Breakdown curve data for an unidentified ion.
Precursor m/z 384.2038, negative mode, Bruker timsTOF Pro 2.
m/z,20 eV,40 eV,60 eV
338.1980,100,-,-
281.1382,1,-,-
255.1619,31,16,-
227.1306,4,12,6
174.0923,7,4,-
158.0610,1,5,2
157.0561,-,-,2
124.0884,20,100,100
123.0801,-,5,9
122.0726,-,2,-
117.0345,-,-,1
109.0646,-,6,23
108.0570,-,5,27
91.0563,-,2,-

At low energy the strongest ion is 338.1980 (C19H24N5O-), but at high energy 124.0884 (C6H10N3-) outgrows it.
Q: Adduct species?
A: [M+HCOO]-
Q: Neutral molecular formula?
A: C19H25N5O
Q: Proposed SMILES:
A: C1CN(C(C(=O)NC2CC2)c2ccccc2)Cc2nnc(C(C)C)n21
Q: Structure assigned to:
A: N-cyclopropyl-2-phenyl-2-[3-(propan-2-yl)-5H,6H,7H,8H-[1,2,4]triazolo[4,3-a]pyrazin-7-yl]acetamide
